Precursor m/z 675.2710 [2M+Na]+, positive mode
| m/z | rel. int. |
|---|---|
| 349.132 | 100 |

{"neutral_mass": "326.1413", "formula": "C14H22N4O3S", "rdbe": "6", "instrument": "Bruker timsTOF Pro 2", "collision_energy": "stepped 20/40/60 eV", "ccs": "236.8"}
